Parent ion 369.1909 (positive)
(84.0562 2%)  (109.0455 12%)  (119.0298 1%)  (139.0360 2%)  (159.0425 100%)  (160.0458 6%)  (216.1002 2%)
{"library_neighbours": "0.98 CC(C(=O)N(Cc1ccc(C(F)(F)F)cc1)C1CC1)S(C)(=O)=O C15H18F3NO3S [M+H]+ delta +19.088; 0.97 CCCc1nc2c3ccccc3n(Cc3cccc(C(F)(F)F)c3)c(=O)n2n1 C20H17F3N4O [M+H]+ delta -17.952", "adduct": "[M+H]+", "formula": "C18H23F3N4O", "fragments": "159.0425 C8H6F3+", "smiles": "CC(C(=O)Nc1ccnn1C(C)C)N(C)Cc1ccc(C(F)(F)F)cc1", "instrument": "Bruker timsTOF Pro 2", "collision_energy": "60 eV", "ccs": "187.6"}
